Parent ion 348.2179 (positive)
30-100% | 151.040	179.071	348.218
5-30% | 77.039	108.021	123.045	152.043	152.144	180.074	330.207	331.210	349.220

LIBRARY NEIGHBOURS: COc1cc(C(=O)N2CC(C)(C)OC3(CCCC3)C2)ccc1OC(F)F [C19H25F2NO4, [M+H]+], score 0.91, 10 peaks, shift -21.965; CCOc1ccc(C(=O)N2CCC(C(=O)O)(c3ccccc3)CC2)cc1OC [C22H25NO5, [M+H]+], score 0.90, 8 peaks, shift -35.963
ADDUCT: [M+H]+
FORMULA: C20H29NO4
PRECURSOR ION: C20H30NO4+
FRAGMENTS: 330.207 C20H28NO3+; 179.071 C10H11O3+; 152.144 C10H18N+; 151.040 C8H7O3+; 123.045 C7H7O2+; 77.039 C6H5+
NEUTRAL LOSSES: H2O (water) to 330.207
SMILES: c1(C(=O)N2CCCC2C2CCCCC2O)ccc(OCC)c(OC)c1
INSTRUMENT: Bruker timsTOF Pro 2
COLLISION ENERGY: 20/40/60 eV combined
CCS: 190.0
